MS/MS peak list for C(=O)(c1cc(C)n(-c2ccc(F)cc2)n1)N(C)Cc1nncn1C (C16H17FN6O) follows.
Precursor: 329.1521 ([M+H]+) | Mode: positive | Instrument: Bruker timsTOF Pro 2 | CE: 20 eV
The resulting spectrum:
Ion m/z:
203.062,329.153,286.110,141.103,298.110,246.105,96.081
Rel. Int.:
1.00,0.84,0.11,0.10,0.09,0.06,0.04
